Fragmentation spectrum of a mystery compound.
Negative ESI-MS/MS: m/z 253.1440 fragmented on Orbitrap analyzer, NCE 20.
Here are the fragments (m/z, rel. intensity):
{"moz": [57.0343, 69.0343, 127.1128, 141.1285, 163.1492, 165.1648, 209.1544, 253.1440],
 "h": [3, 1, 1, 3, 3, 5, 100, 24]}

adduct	[M-H]-
neutral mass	254.1518
formula	C14H22O4
smiles	C=C1C(=O)OC(CCCCCCCC)C1C(=O)O
